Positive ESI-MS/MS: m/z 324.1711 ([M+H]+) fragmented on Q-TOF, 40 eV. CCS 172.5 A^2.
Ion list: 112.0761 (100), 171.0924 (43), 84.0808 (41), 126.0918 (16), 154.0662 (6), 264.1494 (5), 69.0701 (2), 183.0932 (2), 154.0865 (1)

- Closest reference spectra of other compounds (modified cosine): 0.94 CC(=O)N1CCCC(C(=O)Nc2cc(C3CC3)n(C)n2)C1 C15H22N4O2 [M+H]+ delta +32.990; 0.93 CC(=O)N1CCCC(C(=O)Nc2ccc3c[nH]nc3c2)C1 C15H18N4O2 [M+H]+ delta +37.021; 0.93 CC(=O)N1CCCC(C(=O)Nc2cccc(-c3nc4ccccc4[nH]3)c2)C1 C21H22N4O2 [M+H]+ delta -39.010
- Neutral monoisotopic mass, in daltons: 323.1634
- Formula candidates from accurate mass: C19H21N3O2 (+1.4 ppm), C16H22FN3O3 (-2.2 ppm), C11H25N5O4S (+3.4 ppm), C11H26ClN7S (-6.4 ppm); 28 CHNOPSFCl formulas within 10 ppm
- Formula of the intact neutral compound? C19H21N3O2
- Give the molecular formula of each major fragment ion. 171.0924 C11H11N2+; 112.0761 C6H10NO+; 84.0808 C5H10N+
- Suggested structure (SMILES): CC(=O)N1CCCC(C(=O)Nc2ncccc2-c2ccccc2)C1
